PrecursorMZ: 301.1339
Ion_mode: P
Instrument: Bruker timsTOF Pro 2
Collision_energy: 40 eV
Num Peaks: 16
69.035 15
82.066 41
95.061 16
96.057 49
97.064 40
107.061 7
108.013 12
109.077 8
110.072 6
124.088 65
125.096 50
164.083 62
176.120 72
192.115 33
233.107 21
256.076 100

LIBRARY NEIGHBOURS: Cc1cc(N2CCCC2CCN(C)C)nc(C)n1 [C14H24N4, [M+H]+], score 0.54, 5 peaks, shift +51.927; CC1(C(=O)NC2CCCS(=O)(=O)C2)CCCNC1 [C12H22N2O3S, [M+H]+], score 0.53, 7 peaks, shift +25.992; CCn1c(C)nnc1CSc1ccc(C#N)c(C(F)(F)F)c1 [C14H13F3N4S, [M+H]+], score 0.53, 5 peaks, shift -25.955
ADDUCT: [M+H]+
FORMULA: C12H20N4O3S
FRAGMENTS: 256.076 C10H14N3O3S+, 176.120 C10H14N3+, 164.083 C8H10N3O+, 124.088 C6H10N3+, 82.066 C5H8N+
SMILES: CN(C)S(=O)(=O)N1CCCC(c2noc(C3CC3)n2)C1
